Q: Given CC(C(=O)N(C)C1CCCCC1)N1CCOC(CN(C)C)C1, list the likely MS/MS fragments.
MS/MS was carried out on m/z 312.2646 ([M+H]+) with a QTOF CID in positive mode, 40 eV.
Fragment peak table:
# > 30 %
126.092 [C7H12NO+]
# 5–30 %
267.207 [C15H27N2O2+]	171.150 [C9H19N2O+]	100.077 [C5H10NO+]	98.097 [C6H12N+]	86.097 [C5H12N+]
# ≤ 5 %
312.265 [C17H34N3O2+]	140.145 [C9H18N+]	128.108 [C7H14NO+]	126.128 [C8H16N+]	124.076 [C7H10NO+]	114.092 [C6H12NO+]	108.082 [C7H10N+]	96.082 [C6H10N+]	88.076 [C4H10NO+]	86.062 [C4H8NO+]	84.082 [C5H10N+]	82.067 [C5H8N+]
